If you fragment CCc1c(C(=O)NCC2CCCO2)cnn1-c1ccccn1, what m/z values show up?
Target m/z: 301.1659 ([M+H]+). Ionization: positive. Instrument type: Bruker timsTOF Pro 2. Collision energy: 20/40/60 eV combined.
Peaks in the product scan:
strong (>30%): 200.0823
medium (5-30%): 78.0347 145.0770 172.0878
weak (<5%): 131.0607 144.0780 155.0612 157.0640 301.1672
